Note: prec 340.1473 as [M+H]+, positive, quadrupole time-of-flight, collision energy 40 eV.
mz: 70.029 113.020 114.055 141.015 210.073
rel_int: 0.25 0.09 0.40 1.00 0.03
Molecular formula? C16H19F2N3O3. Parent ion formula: C16H20F2N3O3+. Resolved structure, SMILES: O=C(c1ccc(F)c(F)c1)N1CCN(C(=O)N2CCOCC2)CC1.
